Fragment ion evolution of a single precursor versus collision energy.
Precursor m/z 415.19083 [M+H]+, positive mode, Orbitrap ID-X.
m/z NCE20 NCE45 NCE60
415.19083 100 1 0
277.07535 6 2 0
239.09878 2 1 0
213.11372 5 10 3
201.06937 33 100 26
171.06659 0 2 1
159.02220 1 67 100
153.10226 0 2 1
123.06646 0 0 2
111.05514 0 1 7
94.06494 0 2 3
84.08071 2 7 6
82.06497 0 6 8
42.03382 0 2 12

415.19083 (C20H27N6O2S+) dominates at low energy and 159.02220 (C5H7N2O2S+) at high energy.
1. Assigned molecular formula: C20H26N6O2S
2. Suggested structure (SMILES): Cc1nn(C(C)C)c(C)c1S(=O)(=O)N1CCC2CN(c3ccc(C#N)cn3)CC21
